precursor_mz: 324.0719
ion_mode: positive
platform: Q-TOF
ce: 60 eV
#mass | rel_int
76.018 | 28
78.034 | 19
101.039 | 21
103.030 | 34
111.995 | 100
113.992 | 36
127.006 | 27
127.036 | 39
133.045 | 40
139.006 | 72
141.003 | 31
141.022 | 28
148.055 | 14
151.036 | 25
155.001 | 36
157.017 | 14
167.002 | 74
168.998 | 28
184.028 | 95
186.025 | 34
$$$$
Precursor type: [M+H]+. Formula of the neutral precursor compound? C15H12ClF2N3O. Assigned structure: NC(=O)c1cnc(N2CCc3c(F)ccc(F)c3C2)c(Cl)c1.
